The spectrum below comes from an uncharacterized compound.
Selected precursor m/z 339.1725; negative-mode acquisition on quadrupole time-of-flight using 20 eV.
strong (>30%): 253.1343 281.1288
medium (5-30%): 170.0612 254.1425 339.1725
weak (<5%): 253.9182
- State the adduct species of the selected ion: [M-H]-
- Report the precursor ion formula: C20H23N2O3-
- m/z 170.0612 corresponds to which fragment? C11H8NO-
- Loss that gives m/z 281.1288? C3H6O
- Composition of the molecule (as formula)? C20H24N2O3
- Calc. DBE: 10
- Compound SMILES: CC(C)(O)C(=O)N1CCCC(NC(=O)c2ccc3ccccc3c2)C1
